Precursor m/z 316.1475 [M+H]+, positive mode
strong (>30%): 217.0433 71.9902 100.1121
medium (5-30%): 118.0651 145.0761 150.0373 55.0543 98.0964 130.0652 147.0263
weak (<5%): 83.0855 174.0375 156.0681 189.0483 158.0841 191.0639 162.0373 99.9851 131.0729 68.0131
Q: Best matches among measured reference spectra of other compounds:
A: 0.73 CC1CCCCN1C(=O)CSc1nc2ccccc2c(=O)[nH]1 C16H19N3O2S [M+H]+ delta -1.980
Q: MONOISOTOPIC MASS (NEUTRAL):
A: 315.1405
Q: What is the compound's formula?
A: C17H21N3OS
Q: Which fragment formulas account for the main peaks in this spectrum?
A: 217.0433 C11H9N2OS+; 189.0483 C10H9N2S+; 174.0375 C10H8NS+; 100.1121 C6H14N+; 98.0964 C6H12N+; 83.0855 C6H11+; 55.0543 C4H7+
Q: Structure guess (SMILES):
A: Cc1ccc(-c2nsc(C(=O)N3CCCC(C)C3)c2N)cc1
Q: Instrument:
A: Orbitrap ID-X
Q: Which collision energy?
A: NCE 60
